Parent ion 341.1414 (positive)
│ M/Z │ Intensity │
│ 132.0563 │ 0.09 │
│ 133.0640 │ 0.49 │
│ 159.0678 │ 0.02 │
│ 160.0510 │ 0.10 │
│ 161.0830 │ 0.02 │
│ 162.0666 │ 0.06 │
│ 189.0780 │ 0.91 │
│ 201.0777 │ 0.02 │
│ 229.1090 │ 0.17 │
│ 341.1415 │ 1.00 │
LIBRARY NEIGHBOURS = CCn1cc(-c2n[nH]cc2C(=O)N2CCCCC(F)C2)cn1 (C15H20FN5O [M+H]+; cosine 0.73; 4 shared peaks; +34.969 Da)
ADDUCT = [M+H]+
FORMULA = C18H17FN4O2
PRECURSOR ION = C18H18FN4O2+
SMILES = Cn1cnc2cc(C(=O)N3CCC(Oc4ccc(F)cc4)C3)cnc21
INSTRUMENT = Bruker timsTOF Pro 2
COLLISION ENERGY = stepped 20/40/60 eV
CCS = 177.8
